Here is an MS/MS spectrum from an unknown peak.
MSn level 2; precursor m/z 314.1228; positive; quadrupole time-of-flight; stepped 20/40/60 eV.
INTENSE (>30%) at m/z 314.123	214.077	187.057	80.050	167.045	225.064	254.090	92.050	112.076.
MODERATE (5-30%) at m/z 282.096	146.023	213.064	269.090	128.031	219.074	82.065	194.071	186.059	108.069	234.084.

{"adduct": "[M+H]+", "formula": "C13H14F3N5O", "smiles": "COC1CN(c2ncccc2C(F)(F)F)CC1c1c[nH]nn1", "name": "2-[(3S,4S)-3-methoxy-4-(1H-1,2,3-triazol-4-yl)pyrrolidin-1-yl]-3-(trifluoromethyl)pyridine"}
